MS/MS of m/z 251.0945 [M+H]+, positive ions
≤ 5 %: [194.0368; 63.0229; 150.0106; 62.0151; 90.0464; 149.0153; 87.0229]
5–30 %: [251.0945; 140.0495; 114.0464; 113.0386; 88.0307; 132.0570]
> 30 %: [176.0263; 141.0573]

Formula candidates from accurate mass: C13H15ClN2O (-0.3 ppm), C12H15N2O2P (+0.4 ppm), C6H14F4N4S (-1.2 ppm), C8H12F2N4O3 (-2.1 ppm); 10 CHNOPSFCl formulas within 5 ppm. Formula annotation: C13H15ClN2O. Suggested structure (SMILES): CC(O)CNCc1ccc(Cl)c2cccnc12. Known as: 1-{[(5-chloroquinolin-8-yl)methyl]amino}propan-2-ol. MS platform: Orbitrap ID-X, MSn scans merged into one pseudo-MS2. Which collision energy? stepped or merged NCE 20/30/40/60.
